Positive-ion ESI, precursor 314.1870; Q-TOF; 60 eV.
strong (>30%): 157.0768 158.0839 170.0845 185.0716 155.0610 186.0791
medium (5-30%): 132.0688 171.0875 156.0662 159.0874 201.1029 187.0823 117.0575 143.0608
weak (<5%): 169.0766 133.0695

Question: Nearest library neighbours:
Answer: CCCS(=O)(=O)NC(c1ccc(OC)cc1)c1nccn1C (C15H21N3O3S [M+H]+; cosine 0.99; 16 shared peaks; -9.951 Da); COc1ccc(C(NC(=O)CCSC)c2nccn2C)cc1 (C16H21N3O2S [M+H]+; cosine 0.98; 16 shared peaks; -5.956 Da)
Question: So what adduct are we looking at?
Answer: [M+H]+
Question: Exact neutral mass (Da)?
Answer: 313.1790
Question: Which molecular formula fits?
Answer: C18H23N3O2
Question: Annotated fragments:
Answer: 201.1029 C12H13N2O+, 186.0791 C11H10N2O+, 185.0716 C11H9N2O+, 170.0845 C11H10N2+, 158.0839 C10H10N2+, 157.0768 C10H9N2+, 155.0610 C10H7N2+, 117.0575 C8H7N+
Question: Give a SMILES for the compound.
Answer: COc1ccc(C(NC(=O)C(C)C2CC2)c2nccn2C)cc1
